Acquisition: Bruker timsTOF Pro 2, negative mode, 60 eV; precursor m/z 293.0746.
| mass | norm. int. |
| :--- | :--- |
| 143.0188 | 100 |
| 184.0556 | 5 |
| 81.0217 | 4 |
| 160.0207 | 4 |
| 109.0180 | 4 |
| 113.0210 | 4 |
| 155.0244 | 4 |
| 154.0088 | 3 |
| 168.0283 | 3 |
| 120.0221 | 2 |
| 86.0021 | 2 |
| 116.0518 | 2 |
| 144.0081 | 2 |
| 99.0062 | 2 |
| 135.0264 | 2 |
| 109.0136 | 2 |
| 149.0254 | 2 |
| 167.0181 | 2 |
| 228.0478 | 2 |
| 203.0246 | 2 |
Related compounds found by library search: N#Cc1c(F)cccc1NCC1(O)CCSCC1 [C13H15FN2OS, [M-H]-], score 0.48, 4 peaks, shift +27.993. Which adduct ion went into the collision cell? [M-H]-. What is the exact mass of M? 294.0816. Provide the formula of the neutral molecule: C14H12F2N2O3. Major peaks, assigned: 160.0207 C9H3FNO-; 143.0188 C6H3F2NO-; 81.0217 C4H3NO-. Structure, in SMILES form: CC1CN(C(=O)Cc2ccon2)c2cc(F)c(F)cc2O1. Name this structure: 1-(6,7-difluoro-2-methyl-3,4-dihydro-2H-1,4-benzoxazin-4-yl)-2-(1,2-oxazol-3-yl)ethan-1-one.
